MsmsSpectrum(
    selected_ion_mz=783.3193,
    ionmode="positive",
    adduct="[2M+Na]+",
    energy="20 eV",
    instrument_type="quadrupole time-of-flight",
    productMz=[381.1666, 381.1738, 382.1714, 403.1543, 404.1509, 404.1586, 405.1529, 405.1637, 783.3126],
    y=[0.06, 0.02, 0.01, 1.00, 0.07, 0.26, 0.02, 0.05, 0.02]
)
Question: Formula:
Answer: C21H21FN4O2
